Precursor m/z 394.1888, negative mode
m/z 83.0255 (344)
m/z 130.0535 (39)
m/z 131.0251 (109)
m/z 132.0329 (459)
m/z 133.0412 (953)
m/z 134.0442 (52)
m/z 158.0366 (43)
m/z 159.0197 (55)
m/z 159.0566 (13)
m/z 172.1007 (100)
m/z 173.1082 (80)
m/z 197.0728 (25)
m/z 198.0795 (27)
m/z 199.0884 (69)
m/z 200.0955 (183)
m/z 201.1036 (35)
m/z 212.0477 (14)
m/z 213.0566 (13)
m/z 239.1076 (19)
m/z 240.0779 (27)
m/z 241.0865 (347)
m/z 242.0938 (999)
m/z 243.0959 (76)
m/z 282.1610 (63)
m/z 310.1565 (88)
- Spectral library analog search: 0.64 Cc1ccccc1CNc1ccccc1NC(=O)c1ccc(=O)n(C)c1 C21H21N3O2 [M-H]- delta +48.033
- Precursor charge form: [M-H]-
- Theoretical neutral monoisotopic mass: 395.1957
- Possible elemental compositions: C15H30ClF4N3O2 (-0.5 ppm), C21H25N5O3 (+0.9 ppm), C13H30ClN9OS (-5.5 ppm); 62 CHNOPSFCl formulas within 10 ppm
- Neutral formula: C21H25N5O3
- What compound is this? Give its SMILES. Cc1nc(C2(NC(=O)c3ccc4c(c3)[nH]c(=O)n4C3CCCC3)CCCC2)no1
- Which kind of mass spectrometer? Bruker timsTOF Pro 2
- Which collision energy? 60 eV
- Collision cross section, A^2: 211.3
